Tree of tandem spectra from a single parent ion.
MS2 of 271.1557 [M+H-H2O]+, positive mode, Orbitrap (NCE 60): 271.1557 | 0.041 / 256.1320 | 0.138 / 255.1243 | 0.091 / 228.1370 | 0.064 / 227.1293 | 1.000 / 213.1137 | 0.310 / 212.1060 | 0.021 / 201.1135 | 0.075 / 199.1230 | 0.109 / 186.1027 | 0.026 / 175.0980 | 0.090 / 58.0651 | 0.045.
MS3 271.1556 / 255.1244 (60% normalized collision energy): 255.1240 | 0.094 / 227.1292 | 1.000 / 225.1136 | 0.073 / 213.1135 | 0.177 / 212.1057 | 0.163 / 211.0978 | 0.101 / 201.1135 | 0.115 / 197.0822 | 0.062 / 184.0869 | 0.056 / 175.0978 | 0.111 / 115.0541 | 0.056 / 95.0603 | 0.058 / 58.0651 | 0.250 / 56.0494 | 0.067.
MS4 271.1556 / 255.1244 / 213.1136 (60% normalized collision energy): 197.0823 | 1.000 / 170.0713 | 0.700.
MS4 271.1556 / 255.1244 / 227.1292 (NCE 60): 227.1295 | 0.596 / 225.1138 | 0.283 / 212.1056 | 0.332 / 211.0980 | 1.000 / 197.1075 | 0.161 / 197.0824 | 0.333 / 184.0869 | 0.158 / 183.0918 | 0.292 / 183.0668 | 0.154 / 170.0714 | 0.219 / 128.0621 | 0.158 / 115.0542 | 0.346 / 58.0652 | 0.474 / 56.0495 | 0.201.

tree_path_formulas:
C15H19N4O+, minus CH4 gives C14H15N4O+, minus C2H2O gives C12H13N4+
C15H19N4O+, minus CH4 gives C14H15N4O+, minus CO gives C13H15N4+
{"formula": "C15H20N4O2", "smiles": "CNCCN(C)C(=O)c1cn[nH]c1-c1ccc(OC)cc1"}
